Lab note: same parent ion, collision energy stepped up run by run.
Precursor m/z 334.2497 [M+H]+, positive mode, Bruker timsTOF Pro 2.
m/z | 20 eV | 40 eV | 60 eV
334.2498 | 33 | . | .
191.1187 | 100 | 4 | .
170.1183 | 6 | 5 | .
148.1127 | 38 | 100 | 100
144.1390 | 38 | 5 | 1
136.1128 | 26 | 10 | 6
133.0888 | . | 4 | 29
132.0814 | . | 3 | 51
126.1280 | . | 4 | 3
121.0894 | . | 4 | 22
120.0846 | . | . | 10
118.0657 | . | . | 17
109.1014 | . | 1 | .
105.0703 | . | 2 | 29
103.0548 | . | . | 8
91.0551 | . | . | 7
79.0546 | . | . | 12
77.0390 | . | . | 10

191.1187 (C11H15N2O+) is most intense at low collision energy but is overtaken by 148.1127 (C10H14N+) at high collision energy.
1. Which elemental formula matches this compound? C19H31N3O2
2. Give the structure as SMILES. CCC1(CO)CCN(C(=O)NCc2ccc(C)cc2N(C)C)CC1
